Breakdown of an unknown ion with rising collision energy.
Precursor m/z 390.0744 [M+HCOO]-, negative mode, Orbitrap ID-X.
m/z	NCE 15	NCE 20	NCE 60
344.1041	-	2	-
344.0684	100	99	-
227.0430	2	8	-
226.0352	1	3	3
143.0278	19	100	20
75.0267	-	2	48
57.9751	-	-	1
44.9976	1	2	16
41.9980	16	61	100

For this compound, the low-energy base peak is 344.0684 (C14H13F3N3O2S-) and the high-energy base peak is 41.9980 (CNO-).
FRAGMENTS: 344.0684 C14H13F3N3O2S-, 75.0267 C3H7S-, 41.9980 CNO-
FORMULA: C14H14F3N3O2S
SMILES: CCCSc1nnc(CNC(=O)c2cccc(C(F)(F)F)c2)o1
